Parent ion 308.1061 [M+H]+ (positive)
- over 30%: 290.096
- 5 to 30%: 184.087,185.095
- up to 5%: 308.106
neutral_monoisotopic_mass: 307.0991
Give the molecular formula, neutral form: C14H17N3O3S
Which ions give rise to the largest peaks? 290.096 C14H16N3O2S+, 184.087 C11H10N3+
Any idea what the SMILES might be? O=S(=O)(NCC(O)c1ccc(-n2cccn2)cc1)C1CC1
Instrument: Orbitrap ID-X
Energy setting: NCE 15%
